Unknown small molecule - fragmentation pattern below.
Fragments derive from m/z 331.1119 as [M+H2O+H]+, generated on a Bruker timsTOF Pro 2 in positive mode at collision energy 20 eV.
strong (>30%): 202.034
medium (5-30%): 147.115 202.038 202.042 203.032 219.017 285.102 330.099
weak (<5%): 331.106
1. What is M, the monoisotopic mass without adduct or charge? 312.0944
2. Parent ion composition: C14H20FN2O4S+
3. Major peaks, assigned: 202.034 C8H9FNO2S+
4. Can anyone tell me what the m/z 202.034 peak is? C8H9FNO2S+
5. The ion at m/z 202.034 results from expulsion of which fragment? C6H11NO2
6. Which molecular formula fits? C14H17FN2O3S
7. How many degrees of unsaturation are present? 7
8. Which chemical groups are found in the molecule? alcohol, nitrile, sulfonamide, benzene ring, piperidine, aryl fluoride
9. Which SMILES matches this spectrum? CC1CCC(CO)CN1S(=O)(=O)c1cccc(F)c1C#N
